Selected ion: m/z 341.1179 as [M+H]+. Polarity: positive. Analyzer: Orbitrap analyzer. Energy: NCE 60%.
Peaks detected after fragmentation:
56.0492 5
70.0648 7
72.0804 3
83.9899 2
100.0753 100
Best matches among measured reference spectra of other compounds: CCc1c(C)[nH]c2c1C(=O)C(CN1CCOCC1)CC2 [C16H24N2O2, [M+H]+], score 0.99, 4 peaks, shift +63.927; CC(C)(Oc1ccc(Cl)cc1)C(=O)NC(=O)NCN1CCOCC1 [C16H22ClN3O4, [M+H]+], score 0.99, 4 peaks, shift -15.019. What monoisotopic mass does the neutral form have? 340.1106. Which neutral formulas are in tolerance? C16H16N6OS (0.0 ppm), C12H21FN2O6S (+0.6 ppm), C12H18F6O4 (-0.9 ppm), C11H19F2N4O4P (-1.7 ppm), C11H20N2O10 (-3.4 ppm); 41 CHNOPSFCl formulas within 5 ppm. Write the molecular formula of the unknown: C16H16N6OS. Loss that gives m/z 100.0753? C11H7N5S. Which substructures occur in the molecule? tertiary amine; benzene ring; indole; morpholine. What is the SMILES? c1(-c2nn3c(CN4CCOCC4)nnc3s2)c[nH]c2ccccc12.
